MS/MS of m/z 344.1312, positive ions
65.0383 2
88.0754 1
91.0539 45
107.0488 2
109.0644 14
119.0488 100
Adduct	[M+H]+
Formula	C19H21NO3S
Precursor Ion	C19H22NO3S+
Fragments	119.0488 C8H7O+; 91.0539 C7H7+
Smiles	CCOC(=O)c1c(NC(=O)c2cccc(C)c2)sc2c1CCCC2
Instrument	Orbitrap ID-X
Collision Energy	NCE 60%
